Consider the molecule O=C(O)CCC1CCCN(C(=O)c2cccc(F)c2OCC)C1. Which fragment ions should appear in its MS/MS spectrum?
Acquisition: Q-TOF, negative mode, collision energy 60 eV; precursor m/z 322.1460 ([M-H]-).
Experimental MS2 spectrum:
strong (>30%): 111.0246
medium (5-30%): 75.0228 91.0171 95.0300 110.0174
weak (<5%): 124.0326 138.0916 156.1126 158.0728 201.0604
CCS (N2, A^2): 185.0
